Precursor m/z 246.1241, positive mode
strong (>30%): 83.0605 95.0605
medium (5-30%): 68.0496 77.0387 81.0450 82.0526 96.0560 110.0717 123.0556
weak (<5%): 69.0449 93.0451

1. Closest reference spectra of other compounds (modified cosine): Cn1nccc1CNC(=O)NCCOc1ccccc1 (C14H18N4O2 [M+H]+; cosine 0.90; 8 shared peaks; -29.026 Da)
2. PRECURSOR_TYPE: [M+H]+
3. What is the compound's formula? C13H15N3O2
4. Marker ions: 77.0387 = phenyl
5. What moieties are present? amide; benzene ring; pyrazole
6. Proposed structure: C(NC(=O)COc1ccccc1)c1ccnn1C
7. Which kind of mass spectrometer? Bruker timsTOF Pro 2
8. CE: 60 eV
9. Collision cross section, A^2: 159.5
